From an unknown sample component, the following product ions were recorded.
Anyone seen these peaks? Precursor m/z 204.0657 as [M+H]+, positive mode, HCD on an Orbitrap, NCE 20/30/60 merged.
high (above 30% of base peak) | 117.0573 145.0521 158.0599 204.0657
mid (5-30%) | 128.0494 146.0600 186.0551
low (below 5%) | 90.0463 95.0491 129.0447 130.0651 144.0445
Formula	C11H9NO3
Groups	carboxylic acid; benzene ring; pyridine
Smiles	O=C(O)COc1cccc2cccnc12
